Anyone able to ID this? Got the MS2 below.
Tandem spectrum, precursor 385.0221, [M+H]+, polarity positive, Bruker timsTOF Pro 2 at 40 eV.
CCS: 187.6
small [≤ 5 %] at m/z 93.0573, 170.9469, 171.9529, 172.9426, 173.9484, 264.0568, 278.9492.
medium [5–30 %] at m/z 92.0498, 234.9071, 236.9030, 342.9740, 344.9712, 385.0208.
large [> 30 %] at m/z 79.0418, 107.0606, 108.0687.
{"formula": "C15H17BrN2O3S", "smiles": "CCCOc1cc(S(=O)(=O)NCc2cccnc2)ccc1Br", "name": "4-bromo-3-propoxy-N-[(pyridin-3-yl)methyl]benzene-1-sulfonamide"}
